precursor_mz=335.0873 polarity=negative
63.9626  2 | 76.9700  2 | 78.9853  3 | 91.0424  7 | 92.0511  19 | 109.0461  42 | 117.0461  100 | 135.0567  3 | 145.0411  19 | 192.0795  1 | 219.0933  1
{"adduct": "[M-H]-", "formula": "C16H17FN2O3S", "fragments": "145.0411 C8H5N2O-, 117.0461 C7H5N2-, 109.0461 C7H6F-, 92.0511 C6H6N-, 91.0424 C6H5N-", "smiles": "CS(=O)(=O)Nc1ccccc1C(=O)NCCc1ccccc1F", "instrument": "Bruker timsTOF Pro 2", "collision_energy": "60 eV", "ccs": "174.1"}
